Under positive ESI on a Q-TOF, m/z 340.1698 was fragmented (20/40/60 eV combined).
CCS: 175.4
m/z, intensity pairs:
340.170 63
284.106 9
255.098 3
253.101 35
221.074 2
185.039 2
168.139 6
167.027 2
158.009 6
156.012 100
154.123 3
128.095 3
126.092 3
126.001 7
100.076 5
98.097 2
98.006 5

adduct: [M+H]+
formula: C16H25N3O3S
smiles: CCC1CN(C(=O)c2csc(COC)n2)CC1N1CCOCC1
